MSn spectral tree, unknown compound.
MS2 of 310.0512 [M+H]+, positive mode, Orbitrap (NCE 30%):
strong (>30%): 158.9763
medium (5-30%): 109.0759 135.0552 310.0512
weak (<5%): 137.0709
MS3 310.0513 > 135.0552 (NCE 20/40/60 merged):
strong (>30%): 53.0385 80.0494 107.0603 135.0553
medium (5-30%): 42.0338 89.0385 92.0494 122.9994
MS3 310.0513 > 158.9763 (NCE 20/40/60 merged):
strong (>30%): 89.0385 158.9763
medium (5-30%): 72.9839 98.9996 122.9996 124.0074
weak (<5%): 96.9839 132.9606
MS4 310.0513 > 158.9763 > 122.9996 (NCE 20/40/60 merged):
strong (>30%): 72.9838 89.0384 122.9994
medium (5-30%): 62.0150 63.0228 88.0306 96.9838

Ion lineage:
C14H14Cl2N3O+ -(C7H7Cl2N)-> C7H7N2O+
C14H14Cl2N3O+ -(C7H9N3O)-> C7H5Cl2+ -(ClH)-> C7H4Cl+
{"formula": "C14H13Cl2N3O", "smiles": "n1cnc(C(=O)NCc2ccc(Cl)cc2Cl)c(C)c1C"}
